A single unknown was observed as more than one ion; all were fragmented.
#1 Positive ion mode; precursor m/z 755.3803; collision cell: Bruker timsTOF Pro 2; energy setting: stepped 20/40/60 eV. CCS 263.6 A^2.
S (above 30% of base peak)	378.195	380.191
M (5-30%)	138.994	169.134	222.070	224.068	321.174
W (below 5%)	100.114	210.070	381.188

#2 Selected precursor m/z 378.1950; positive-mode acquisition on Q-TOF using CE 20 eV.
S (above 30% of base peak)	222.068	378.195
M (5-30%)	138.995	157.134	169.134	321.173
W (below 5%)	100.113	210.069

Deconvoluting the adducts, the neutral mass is 377.1865 from 755.3803 as [2M+H]+; 377.1877 from 378.1950 as [M+H]+.
Question: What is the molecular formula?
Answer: C20H28ClN3O2
Question: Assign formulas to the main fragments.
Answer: from the [2M+H]+ precursor, 378.195 C20H29ClN3O2+, 222.070 C12H13ClNO+, 169.134 C9H17N2O+, 138.994 C7H4ClO+, 100.114 C6H14N+
Question: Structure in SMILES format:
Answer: CCC1(CC)CNC(=O)C1NC1CCN(C(=O)c2ccccc2Cl)CC1
